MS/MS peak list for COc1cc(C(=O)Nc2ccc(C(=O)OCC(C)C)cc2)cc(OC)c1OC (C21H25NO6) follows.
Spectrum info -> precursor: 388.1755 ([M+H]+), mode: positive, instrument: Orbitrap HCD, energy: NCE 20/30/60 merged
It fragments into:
big peaks, > 30 %: 154.062 [C8H10O3+] / 169.086 [C9H13O3+] / 195.065 [C10H11O4+] / 388.175 [C21H26NO6+] | mid-size peaks, 5–30 %: 57.070 [C4H9+] / 65.038 / 79.054 [C6H7+] / 109.065 [C7H9O+] / 124.052 [C7H8O2+] / 136.039 [C7H6NO2+] / 138.067 [C8H10O2+] / 139.039 / 139.075 [C8H11O2+] / 152.047 [C8H8O3+] / 164.034 [C8H6NO3+] / 167.070 [C9H11O3+]
